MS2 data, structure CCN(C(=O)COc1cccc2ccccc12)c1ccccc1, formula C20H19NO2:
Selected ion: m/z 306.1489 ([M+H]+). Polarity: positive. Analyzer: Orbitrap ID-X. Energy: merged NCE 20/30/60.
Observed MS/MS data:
Major (over 30%): 93.0570 [C6H7N+],106.0648 [C7H8N+],122.0963 [C8H12N+],129.0696 [C10H9+],135.0678 [C8H9NO+],157.0647 [C11H9O+],185.0596 [C12H9O2+],306.1487 [C20H20NO2+]
